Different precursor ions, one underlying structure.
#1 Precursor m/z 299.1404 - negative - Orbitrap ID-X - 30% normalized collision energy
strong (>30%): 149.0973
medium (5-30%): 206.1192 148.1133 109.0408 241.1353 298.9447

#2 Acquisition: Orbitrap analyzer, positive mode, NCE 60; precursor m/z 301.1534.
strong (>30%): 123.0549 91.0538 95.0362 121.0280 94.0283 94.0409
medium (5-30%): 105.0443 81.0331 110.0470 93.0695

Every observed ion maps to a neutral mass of 300.1477 from 299.1404 as [M-H]-, 300.1461 from 301.1534 as [M+H]+.
Give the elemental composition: C17H20N2O3. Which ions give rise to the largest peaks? from the [M-H]- precursor, 241.1353 C15H17N2O-; 206.1192 C12H16NO2-; 149.0973 C10H13O-; 148.1133 C10H14N-; 109.0408 C5H5N2O-. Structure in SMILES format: CCCCc1ccc(OCC(=O)NN=Cc2ccco2)cc1.
